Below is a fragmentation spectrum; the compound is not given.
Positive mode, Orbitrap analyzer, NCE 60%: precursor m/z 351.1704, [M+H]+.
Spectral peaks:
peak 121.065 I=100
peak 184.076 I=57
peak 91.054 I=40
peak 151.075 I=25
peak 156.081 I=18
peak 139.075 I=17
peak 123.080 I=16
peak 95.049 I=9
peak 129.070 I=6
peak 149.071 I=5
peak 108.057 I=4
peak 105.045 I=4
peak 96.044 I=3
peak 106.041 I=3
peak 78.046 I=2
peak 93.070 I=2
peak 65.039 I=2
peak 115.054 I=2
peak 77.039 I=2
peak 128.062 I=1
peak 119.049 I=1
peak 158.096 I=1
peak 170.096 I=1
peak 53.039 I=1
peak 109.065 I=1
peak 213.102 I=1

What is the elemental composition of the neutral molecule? C21H22N2O3
Can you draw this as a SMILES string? COc1ccc(OC)c(CNC(=O)c2cc(-c3ccccc3)cn2C)c1
Proposed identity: N-[(2,5-DIMETHOXYPHENYL)METHYL]-1-METHYL-4-PHENYL-1H-PYRROLE-2-CARBOXAMIDE
